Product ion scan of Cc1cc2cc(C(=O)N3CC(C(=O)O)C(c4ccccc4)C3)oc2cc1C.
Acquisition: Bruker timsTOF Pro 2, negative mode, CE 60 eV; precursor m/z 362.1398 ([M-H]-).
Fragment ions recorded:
# INTENSE (above 30% of base peak)
145.066 [C10H9O-]
# MODERATE (5-30%)
115.056 [C9H7-]; 117.071 [C9H9-]; 143.051 [C10H7O-]; 144.059 [C10H8O-]
CCS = 202.3
